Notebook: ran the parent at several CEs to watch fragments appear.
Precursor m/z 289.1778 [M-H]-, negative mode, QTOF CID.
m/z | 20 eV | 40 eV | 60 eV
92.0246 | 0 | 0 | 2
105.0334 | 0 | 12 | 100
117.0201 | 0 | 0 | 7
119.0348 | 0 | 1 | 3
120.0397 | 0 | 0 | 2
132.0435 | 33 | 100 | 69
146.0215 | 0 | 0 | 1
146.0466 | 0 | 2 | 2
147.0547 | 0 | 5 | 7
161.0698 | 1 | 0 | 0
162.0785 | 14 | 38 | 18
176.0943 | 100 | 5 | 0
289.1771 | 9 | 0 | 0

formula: C14H22N6O
smiles: CN(C)c1ncnc2c1ncn2CC(=O)NCC(C)(C)C
